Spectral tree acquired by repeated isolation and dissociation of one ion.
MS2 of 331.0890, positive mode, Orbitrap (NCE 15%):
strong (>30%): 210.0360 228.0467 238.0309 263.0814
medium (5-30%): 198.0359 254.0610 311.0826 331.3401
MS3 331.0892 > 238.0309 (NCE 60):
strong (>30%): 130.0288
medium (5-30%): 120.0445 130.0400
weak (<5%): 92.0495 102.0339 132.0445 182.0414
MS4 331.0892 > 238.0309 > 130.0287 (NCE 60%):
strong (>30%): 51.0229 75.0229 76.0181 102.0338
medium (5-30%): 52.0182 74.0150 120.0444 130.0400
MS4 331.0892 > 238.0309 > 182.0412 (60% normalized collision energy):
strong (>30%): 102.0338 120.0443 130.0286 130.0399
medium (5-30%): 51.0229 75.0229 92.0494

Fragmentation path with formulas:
C17H13F2N2O3+ -(C6H7N)-> C11H6F2NO3+ -(C3H2F2O2)-> C8H4NO+
C17H13F2N2O3+ -(C6H7N)-> C11H6F2NO3+ -(C2O2)-> C9H6F2NO+
- Give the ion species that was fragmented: [M+H]+
- Provide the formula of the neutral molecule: C17H12F2N2O3
- Structure, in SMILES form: O=C(CN1C(=O)c2ccccc2C(F)(F)C1=O)Nc1ccccc1
